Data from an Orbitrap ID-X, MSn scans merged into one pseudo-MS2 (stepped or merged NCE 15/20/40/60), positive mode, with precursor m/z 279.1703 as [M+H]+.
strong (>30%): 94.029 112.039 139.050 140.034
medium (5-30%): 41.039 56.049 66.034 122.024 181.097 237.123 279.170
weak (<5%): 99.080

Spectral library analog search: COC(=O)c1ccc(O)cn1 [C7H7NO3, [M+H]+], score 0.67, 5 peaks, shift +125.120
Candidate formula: C15H22N2O3
Formula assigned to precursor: C15H23N2O3+
Q: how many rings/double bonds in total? 6
Structure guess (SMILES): c1ccc(C(=O)NC2(C)CCOCC2)nc1OC(C)C
